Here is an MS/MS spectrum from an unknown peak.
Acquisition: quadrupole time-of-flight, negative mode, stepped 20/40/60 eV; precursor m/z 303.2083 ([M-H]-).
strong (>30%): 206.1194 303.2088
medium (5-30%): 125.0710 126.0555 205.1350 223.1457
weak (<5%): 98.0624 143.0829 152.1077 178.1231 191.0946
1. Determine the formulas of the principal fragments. 223.1457 C12H19N2O2-, 206.1194 C12H16NO2-, 126.0555 C6H8NO2-
2. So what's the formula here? C18H28N2O2
3. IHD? 6
4. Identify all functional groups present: amide
5. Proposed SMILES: CC(C(=O)NC1C=CCCC1)C(C)C(=O)NC1C=CCCC1
6. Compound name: N,N'-bis(cyclohex-2-en-1-yl)-2,3-dimethylbutanediamide
